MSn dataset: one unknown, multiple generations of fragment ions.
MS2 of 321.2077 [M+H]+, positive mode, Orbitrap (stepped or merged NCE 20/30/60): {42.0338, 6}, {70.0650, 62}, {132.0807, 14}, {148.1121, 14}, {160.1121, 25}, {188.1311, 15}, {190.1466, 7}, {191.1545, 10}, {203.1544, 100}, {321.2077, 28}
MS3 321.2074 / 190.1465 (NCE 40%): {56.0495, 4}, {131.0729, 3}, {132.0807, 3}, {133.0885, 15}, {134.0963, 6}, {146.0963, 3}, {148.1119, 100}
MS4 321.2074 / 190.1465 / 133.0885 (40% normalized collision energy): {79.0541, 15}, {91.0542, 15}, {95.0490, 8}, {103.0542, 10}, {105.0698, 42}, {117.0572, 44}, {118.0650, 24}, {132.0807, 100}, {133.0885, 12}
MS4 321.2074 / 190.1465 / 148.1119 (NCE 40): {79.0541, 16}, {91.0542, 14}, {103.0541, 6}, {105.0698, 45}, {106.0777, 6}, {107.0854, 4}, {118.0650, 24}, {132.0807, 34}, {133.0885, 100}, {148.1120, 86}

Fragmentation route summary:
C20H25N4+, minus C8H7N2 gives C12H18N2+, minus C3H7N gives C9H11N+
C20H25N4+, minus C8H7N2 gives C12H18N2+, minus C2H4N gives C10H14N+
- Formula: C20H24N4
- Structural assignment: Cc1ccc(N2CCN(Cc3nc4ccccc4[nH]3)CC2)cc1C
